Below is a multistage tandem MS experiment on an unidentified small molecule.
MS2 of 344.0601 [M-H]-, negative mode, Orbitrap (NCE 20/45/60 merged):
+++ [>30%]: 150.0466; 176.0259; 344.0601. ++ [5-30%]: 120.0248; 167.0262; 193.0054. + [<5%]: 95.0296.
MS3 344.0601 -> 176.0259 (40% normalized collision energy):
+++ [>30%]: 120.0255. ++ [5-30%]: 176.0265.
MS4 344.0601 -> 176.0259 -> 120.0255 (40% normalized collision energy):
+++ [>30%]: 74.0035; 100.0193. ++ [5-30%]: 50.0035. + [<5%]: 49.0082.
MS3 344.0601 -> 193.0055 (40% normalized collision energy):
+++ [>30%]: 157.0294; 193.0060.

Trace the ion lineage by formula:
C17H12ClFN3O2- -(C7H6FN3)-> C10H6ClO2-
Formula: C17H13ClFN3O2
Smiles: O=C(Nc1n[nH]c2ccc(F)cc12)C1CCOc2ccc(Cl)cc21
